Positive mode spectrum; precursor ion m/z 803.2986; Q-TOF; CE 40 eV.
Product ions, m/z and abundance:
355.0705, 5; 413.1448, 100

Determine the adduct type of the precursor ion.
[2M+Na]+
Neutral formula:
C21H21F3N2O2
